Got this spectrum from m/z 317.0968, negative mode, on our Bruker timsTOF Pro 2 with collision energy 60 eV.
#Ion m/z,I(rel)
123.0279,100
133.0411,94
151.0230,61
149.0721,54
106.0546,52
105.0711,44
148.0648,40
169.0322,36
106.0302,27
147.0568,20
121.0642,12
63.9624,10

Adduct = [M-H]-
Candidate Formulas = C16H18N2O3S (+0.8 ppm), C19H14F4 (+2.9 ppm), C8H23ClN6OS2 (-7.1 ppm), C18H16F2O3 (-8.4 ppm); 65 CHNOPSFCl formulas within 10 ppm
Formula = C16H18N2O3S
Smiles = CC(=O)Nc1ccc(NS(=O)(=O)c2ccc(C)cc2C)cc1
